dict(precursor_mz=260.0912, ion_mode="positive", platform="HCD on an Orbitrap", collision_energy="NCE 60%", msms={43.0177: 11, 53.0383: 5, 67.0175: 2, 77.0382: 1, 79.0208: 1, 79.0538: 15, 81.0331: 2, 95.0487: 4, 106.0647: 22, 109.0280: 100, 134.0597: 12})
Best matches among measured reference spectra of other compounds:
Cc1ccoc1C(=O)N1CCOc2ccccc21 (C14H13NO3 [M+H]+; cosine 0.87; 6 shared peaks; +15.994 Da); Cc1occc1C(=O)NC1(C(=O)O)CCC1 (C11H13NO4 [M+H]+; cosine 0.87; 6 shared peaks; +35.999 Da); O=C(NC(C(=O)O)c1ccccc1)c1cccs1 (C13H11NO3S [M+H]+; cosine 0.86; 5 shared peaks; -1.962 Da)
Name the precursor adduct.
[M+H]+
Enter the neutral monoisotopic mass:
259.0845
Which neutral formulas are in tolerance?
C12H15F2NOS (-1.2 ppm), C8H14N5O3P (+1.9 ppm), C14H13NO4 (-2.1 ppm); 10 CHNOPSFCl formulas within 5 ppm
Elemental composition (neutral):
C14H13NO4
What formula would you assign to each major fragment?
134.0597 C8H8NO+; 109.0280 C6H5O2+; 106.0647 C7H8N+; 79.0538 C6H7+; 53.0383 C4H5+
SMILES:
Cc1cccc(C(=O)O)c1NC(=O)c1ccoc1C
Name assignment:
3-methyl-2-(2-methylfuran-3-amido)benzoic acid
